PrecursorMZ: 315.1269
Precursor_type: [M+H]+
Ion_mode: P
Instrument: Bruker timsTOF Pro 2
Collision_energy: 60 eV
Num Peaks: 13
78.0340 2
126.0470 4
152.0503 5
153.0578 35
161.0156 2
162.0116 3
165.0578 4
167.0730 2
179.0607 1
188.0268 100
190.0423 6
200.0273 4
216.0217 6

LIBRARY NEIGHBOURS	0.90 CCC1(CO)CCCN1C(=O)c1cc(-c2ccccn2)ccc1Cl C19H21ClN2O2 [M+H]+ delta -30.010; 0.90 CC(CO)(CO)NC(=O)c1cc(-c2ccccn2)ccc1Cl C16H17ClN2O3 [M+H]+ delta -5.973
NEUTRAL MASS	314.1186
CANDIDATE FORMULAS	C18H19ClN2O (+3.3 ppm), C12H21ClF2N2O3 (-4.0 ppm), C16H15FN4O2 (+5.5 ppm); 44 CHNOPSFCl formulas within 10 ppm
FORMULA	C18H19ClN2O
RDBE	10
SMILES	CC1CCCCN1C(=O)c1cc(-c2ccccn2)ccc1Cl
